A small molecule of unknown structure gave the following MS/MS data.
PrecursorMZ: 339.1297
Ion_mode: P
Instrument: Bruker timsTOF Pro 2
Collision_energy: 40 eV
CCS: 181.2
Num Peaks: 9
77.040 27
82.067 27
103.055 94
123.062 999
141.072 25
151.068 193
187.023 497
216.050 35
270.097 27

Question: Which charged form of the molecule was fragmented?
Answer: [M+H]+
Question: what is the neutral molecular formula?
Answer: C15H19FN4O2S
Question: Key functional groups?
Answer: sulfonamide; benzene ring; piperidine; aryl fluoride
Question: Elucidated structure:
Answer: Cc1cc(S(=O)(=O)N2CCCC(n3ccnn3)C2)cc(C)c1F
